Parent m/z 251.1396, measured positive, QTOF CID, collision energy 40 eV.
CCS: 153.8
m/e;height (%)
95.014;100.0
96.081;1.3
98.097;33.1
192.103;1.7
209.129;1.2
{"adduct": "[M+H]+", "formula": "C13H18N2O3", "precursor_ion": "C13H19N2O3+", "rdbe": "6", "name": "N-[(1-acetylpiperidin-4-yl)methyl]furan-3-carboxamide", "smiles": "CC(=O)N1CCC(CNC(=O)c2ccoc2)CC1"}
